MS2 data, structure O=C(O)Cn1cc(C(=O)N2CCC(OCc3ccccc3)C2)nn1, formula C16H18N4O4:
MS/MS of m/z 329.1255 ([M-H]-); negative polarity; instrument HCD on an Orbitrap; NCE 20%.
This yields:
82.0294 <86>
97.0403 <44>
107.0498 <990>
149.0714 <999>
151.0871 <200>
181.0726 <86>
257.1290 <94>
329.1249 <67>
